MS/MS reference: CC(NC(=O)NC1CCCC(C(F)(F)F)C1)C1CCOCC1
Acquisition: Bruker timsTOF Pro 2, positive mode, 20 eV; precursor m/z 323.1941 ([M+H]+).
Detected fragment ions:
Mid-size peaks [5-30%]: [95.0862 [C7H11+], 156.1024 [C8H14NO2+], 211.1057 [C8H14F3N2O+]]
Big peaks [30-100%]: [113.0968 [C7H13O+], 130.1231 [C7H16NO+], 168.0999 [C7H13F3N+], 323.1952 [C15H26F3N2O2+]]
CCS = 173.4
